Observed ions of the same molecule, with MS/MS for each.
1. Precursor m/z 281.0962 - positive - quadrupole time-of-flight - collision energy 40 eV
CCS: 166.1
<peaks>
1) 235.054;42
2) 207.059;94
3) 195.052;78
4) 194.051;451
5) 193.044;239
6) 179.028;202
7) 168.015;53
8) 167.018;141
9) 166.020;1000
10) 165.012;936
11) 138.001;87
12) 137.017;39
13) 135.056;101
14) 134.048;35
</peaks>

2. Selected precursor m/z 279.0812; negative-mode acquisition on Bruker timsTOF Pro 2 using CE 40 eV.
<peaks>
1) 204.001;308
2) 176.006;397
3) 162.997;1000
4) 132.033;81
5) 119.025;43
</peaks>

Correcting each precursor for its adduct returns 280.0889 from 281.0962 as [M+H]+; 280.0885 from 279.0812 as [M-H]-.
1. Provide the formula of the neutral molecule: C13H16N2O3S
2. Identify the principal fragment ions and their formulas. from the [M+H]+ precursor, 194.051 C9H10N2OS+; 193.044 C9H9N2OS+; 179.028 C8H7N2OS+; 166.020 C7H6N2OS+; 165.012 C7H5N2OS+
3. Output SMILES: CCOC(=O)CSc1nc2ccc(OCC)cc2[nH]1
